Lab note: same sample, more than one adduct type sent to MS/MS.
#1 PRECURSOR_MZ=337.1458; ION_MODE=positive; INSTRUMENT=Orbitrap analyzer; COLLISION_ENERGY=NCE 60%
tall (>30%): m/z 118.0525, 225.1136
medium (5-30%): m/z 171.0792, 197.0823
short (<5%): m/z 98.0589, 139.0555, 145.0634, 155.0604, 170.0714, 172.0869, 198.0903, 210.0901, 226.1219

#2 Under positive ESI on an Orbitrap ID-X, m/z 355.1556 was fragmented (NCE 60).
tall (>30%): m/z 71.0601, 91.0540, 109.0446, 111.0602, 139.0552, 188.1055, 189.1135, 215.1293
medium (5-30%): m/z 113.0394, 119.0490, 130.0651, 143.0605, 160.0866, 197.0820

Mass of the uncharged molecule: 354.1491 from 337.1458 as [M+H-H2O]+, 354.1483 from 355.1556 as [M+H]+.
{"formula": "C19H19FN4O2", "fragments": "from the [M+H]+ precursor, 189.1135 C10H13N4+; 188.1055 C10H12N4+; 139.0552 C8H8FO+; 109.0446 C7H6F+; 91.0540 C7H7+", "smiles": "CCc1nc(-c2ccccc2NC(=O)C(C)Oc2ccccc2F)n[nH]1", "name": "N-[2-(3-ethyl-1H-1,2,4-triazol-5-yl)phenyl]-2-(2-fluorophenoxy)propanamide"}
